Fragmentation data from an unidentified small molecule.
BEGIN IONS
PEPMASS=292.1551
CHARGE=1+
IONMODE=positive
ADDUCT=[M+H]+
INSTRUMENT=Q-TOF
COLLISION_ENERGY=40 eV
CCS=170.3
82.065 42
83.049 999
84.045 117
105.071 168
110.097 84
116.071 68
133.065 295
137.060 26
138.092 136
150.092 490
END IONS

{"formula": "C16H21NO4", "smiles": "COC(=O)C(C)(COc1ccccc1)NC(=O)C1CC1C", "name": "methyl 2-methyl-2-[(2-methylcyclopropyl)formamido]-3-phenoxypropanoate"}
